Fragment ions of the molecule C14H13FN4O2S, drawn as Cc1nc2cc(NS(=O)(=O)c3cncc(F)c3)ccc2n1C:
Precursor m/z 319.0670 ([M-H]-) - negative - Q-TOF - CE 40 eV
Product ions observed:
strong (>30%): 96.0254 145.0646 159.9873 239.0738 240.0823
medium (5-30%): 160.0878 213.0709 304.0439
